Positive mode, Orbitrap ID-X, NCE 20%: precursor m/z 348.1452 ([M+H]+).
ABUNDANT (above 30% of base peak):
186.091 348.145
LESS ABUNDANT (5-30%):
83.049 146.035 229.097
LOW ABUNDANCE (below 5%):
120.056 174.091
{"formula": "C19H17N5O2", "smiles": "c1cncc2c(C(=O)NCCc3nc(-c4ccccc4)oc3C)cnn12"}
